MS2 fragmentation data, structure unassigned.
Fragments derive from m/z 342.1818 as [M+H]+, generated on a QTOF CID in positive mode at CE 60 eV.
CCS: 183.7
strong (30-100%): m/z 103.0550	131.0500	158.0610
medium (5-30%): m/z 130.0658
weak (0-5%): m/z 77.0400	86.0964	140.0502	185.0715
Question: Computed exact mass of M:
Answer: 341.1739
Question: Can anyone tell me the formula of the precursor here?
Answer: C19H24N3O3+
Question: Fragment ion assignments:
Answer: 158.0610 C10H8NO+; 130.0658 C9H8N+; 86.0964 C5H12N+; 77.0400 C6H5+
Question: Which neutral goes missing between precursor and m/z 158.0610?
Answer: C9H16N2O2
Question: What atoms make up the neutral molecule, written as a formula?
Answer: C19H23N3O3
Question: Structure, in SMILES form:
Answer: c1(CC(=O)N2CCNC(=O)C2CC(C)C)cc2ccccc2c(=O)[nH]1
